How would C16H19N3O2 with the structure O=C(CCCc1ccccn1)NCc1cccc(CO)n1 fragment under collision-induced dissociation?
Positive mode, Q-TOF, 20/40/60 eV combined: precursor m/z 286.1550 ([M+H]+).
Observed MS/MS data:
Dominant, >30%	120.081 [C8H10N+] 148.076 [C9H10NO+]
Intermediate, 5-30%	92.050 [C6H6N+] 286.155 [C16H20N3O2+]
Minor, <5%	77.038 [C6H5+] 78.034 [C5H4N+] 118.065 [C8H8N+] 139.087 [C7H11N2O+]
Collision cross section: 167.6
